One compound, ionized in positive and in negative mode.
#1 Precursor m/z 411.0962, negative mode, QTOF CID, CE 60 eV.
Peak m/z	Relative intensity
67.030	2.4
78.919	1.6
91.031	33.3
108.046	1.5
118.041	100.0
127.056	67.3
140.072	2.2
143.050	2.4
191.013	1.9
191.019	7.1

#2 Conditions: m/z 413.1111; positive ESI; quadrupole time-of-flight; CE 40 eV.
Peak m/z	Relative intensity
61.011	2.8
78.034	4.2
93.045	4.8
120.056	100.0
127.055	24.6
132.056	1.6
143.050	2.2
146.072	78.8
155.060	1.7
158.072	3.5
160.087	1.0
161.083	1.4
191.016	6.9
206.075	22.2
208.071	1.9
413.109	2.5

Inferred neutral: 412.1035 from 411.0962 as [M-H]-; 412.1038 from 413.1111 as [M+H]+
1. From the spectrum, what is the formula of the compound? C20H20N4O2S2
2. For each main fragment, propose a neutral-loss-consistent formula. from the [M-H]- precursor, 127.056 C10H7-, 118.041 C6H4N3-
3. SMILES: CSCCC(NS(=O)(=O)c1cccc2ccccc12)c1nnc2ccccn12
